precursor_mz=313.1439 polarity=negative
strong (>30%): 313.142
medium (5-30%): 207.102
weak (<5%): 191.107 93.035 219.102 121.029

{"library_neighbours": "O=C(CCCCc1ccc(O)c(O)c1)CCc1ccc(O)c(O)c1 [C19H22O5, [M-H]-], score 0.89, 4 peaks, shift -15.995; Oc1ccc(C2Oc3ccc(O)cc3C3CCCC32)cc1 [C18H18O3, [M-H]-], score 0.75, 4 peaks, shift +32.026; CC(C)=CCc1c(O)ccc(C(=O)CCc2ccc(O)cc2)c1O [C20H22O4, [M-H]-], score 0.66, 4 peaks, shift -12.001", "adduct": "[M-H]-", "neutral_mass": "314.1518", "formula": "C19H22O4", "precursor_ion": "C19H21O4-", "rdbe": "9", "class": "Phenylpropanoids and polyketides > Diarylheptanoids > Linear diarylheptanoids", "smiles": "O=C(CCCCc1ccc(O)cc1)CCc1ccc(O)c(O)c1", "instrument": "Orbitrap ID-X", "collision_energy": "NCE 20%"}
